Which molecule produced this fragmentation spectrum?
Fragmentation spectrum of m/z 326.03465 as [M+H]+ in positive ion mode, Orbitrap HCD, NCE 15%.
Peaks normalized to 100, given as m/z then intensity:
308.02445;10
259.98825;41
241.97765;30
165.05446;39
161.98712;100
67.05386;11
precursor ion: C15H14Cl2NO3+
fragments: 259.98825 C10H8Cl2NO3+, 241.97765 C10H6Cl2NO2+, 165.05446 C9H9O3+, 161.98712 C6H6Cl2N+, 67.05386 C5H7+
formula: C15H13Cl2NO3
rdbe: 9
smiles: C1(C(=O)O)C2C=CC(C2)C1C(=O)Nc1ccc(Cl)c(Cl)c1
